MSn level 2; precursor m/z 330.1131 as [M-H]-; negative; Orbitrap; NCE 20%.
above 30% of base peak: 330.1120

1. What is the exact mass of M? 331.1208
2. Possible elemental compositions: C21H17NO3 (-1.4 ppm), C12H19FN5O3P (-1.7 ppm), C10H19F2N3O7 (+3.8 ppm), C15H23Cl2N3O (-4.4 ppm); 31 CHNOPSFCl formulas within 5 ppm
3. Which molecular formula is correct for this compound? C21H17NO3
